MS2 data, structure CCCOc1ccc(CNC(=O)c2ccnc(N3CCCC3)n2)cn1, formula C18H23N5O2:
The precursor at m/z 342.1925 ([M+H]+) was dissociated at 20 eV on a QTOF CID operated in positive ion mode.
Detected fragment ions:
strong (>30%): 150.092 [C9H12NO+] 193.109 [C9H13N4O+] 300.146 [C15H18N5O2+] 342.193 [C18H24N5O2+]
medium (5-30%): 108.045 [C6H6NO+]
weak (<5%): 148.087 [C8H10N3+]
